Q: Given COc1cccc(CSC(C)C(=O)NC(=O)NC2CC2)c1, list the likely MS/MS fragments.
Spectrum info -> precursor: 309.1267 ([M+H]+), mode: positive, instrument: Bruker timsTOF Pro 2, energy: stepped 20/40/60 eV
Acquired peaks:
>30%: 121.0653 [C8H9O+]
5-30%: 91.0547 [C7H7+]; 181.0686 [C10H13OS+]; 147.0810; 77.0386 [C6H5+]; 78.0463 [C6H6+]
<5%: 209.0635 [C11H13O2S+]; 106.0416 [C7H6O+]
CCS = 163.4
